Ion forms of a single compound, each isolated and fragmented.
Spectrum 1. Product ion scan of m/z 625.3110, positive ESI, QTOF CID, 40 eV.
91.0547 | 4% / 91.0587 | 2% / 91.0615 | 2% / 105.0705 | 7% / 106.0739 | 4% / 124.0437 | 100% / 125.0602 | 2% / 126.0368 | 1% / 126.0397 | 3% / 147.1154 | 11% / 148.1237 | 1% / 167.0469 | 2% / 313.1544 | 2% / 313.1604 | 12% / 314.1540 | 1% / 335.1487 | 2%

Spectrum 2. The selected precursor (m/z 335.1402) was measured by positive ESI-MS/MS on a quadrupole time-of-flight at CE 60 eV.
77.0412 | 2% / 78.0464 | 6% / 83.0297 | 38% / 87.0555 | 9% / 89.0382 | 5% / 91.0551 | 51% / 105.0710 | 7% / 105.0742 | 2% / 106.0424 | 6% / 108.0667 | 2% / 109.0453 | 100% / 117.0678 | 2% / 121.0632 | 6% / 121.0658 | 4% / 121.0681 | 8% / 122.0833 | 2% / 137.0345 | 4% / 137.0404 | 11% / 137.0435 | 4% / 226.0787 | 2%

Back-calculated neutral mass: 312.1519 from 625.3110 as [2M+H]+, 312.1510 from 335.1402 as [M+Na]+.
Formula	C15H24N2O3S
Fragments	from the [2M+H]+ precursor, 147.1154 C11H15+, 124.0437 C3H10NO2S+, 105.0705 C8H9+, 91.0547 C7H7+
Smiles	CC(C)CC(NC(=O)NCCS(C)(=O)=O)c1ccccc1
